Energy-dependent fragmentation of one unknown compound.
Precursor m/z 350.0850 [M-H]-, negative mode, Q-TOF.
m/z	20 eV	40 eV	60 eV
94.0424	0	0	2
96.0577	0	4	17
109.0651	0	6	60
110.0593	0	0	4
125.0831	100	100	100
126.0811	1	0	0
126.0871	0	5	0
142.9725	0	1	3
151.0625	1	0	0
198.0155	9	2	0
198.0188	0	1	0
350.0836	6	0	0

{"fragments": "125.0831 C5H9N4-; 96.0577 C4H6N3-", "formula": "C15H18ClN5OS", "name": "1-(6-chloro-3,4-dihydro-2H-1-benzothiopyran-4-yl)-3-[(5-ethyl-1H-1,2,4-triazol-3-yl)methyl]urea", "smiles": "CCc1nc(CNC(=O)NC2CCSc3ccc(Cl)cc32)n[nH]1"}
